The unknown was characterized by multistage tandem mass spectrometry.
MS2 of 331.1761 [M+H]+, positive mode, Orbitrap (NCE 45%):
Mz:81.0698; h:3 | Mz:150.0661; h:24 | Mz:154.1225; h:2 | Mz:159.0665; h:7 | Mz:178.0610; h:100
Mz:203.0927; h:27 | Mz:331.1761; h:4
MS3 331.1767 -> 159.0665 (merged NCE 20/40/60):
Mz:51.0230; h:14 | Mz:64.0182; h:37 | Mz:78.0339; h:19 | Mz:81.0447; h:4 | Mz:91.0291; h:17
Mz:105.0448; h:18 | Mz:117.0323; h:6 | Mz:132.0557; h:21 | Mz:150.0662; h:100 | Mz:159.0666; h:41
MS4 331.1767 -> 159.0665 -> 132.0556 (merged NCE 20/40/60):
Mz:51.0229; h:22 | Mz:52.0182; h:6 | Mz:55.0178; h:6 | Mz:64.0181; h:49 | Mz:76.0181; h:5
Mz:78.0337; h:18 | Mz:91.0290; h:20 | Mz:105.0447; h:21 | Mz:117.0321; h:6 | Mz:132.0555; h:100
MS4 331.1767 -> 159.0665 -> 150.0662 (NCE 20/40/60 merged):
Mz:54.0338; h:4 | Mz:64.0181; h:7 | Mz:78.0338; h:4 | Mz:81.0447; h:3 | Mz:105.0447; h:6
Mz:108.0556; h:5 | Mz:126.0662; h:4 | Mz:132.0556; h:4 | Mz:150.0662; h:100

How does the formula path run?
C17H23N4O3+ -(C9H16O3)-> C8H7N4+ -(CHN)-> C7H6N3+
What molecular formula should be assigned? C17H22N4O3. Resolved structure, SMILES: Cn1cnc2c(C(=O)N3CCOCC4(CCOCC4)C3)ccnc21.
